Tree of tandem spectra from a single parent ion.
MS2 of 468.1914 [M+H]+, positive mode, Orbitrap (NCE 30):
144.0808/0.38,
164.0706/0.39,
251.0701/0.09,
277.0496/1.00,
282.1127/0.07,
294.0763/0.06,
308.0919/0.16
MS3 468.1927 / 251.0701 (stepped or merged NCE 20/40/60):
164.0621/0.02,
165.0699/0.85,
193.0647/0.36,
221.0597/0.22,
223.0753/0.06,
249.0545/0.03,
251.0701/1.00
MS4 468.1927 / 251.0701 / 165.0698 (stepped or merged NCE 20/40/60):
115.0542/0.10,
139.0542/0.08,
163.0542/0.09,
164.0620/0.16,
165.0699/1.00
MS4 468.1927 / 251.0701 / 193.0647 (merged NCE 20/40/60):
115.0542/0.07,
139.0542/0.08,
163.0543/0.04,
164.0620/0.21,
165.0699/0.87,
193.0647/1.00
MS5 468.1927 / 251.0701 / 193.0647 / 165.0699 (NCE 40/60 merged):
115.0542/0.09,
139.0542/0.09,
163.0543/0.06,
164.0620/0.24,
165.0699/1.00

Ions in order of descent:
C28H26N3O4+, minus C12H15N3O gives C16H11O3+, minus C2H2O2 gives C14H9O+, minus CO gives C13H9+
1. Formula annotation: C28H25N3O4
2. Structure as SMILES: CN1C(=O)c2ccccc2C(C(=O)NCCc2c[nH]c3ccccc23)C1c1ccc2c(c1)OCO2
